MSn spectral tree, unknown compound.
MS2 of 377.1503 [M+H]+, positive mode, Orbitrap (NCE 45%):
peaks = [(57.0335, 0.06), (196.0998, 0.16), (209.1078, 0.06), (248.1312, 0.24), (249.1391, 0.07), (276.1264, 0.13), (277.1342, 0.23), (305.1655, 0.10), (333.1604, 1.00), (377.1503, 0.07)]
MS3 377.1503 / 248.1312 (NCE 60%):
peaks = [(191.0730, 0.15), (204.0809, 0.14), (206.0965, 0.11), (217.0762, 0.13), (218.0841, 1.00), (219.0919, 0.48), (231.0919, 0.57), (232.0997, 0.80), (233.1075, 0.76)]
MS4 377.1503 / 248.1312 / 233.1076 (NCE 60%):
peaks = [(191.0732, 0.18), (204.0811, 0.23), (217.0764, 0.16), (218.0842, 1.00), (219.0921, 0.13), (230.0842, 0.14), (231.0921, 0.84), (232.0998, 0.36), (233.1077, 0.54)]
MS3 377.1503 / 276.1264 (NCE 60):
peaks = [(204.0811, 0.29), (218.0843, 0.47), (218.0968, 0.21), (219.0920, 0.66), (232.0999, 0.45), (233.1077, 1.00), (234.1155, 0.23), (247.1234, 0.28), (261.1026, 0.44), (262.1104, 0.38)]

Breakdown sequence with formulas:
C22H21N2O4+, minus C5H5O4 gives C17H16N2+, minus CH3 gives C16H13N2+
C22H21N2O4+, minus C4H5O3 gives C18H16N2O+
Q: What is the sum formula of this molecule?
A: C22H20N2O4
Q: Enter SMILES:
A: CCc1c2c(nc3ccccc13)-c1cc3c(c(=O)n1C2)COC(=O)C3(O)CC
Q: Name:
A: 7-Ethylcamptothecin
